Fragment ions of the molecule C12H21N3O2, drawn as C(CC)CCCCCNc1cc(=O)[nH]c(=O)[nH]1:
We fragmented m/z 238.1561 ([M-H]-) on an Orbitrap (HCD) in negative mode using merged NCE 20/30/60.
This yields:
41.9981	37	CNO-
126.0304	4	C4H4N3O2-
153.1392	4
195.1495	3
238.1552	100	C12H20N3O2-
